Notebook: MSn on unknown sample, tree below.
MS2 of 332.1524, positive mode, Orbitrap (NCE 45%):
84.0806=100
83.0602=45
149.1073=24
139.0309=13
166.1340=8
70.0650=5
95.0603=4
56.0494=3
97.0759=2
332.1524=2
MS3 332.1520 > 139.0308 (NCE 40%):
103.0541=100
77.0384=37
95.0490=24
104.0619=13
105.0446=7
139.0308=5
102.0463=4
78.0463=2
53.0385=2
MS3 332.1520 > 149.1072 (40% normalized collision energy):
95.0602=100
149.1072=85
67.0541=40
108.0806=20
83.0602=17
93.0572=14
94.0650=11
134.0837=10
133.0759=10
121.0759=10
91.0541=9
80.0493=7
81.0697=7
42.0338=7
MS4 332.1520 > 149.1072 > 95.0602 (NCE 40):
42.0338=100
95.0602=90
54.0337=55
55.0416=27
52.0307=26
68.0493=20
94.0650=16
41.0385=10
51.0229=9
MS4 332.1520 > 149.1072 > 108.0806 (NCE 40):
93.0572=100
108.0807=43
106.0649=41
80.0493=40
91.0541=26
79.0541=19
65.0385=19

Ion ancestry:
C18H23ClN3O+ -(C10H15N3O)-> C8H8Cl+
C18H23ClN3O+ -(C9H10ClNO)-> C9H13N2+ -(C4H6)-> C5H7N2+
C18H23ClN3O+ -(C9H10ClNO)-> C9H13N2+ -(C2H3N)-> C7H10N+
{"adduct": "[M+H]+", "formula": "C18H22ClN3O", "smiles": "Cn1nccc1C1CCCCN1C(=O)CCc1cccc(Cl)c1"}
